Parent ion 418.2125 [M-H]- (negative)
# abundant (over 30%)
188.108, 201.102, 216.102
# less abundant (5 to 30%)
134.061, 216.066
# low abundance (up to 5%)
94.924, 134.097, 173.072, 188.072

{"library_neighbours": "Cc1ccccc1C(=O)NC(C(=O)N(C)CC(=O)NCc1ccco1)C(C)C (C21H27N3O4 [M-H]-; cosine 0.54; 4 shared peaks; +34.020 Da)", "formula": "C25H29N3O3", "fragments": "216.102 C13H14NO2-; 216.066 C12H10NO3-; 201.102 C12H13N2O-; 188.108 C12H14NO-; 134.061 C8H8NO-", "groups": "amide, lactam, benzene ring", "smiles": "CC(C)c1ccc(NC(=O)C2CC(=O)N(c3cccc(NC(=O)C4CCC4)c3)C2)cc1", "name": "1-(3-CYCLOBUTANEAMIDOPHENYL)-5-OXO-N-[4-(PROPAN-2-YL)PHENYL]PYRROLIDINE-3-CARBOXAMIDE", "instrument": "Orbitrap ID-X", "collision_energy": "stepped or merged NCE 20/30/60"}
